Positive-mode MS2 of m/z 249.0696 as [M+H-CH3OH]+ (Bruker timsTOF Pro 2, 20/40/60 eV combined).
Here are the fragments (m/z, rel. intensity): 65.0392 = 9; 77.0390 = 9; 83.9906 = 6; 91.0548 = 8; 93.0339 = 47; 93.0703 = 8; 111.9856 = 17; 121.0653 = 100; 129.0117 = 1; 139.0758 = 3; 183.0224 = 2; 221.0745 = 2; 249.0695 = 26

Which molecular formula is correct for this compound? C13H16N2O3S. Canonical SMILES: COC(=O)C1C2CCC(C2)C1NC(=O)c1cscn1.
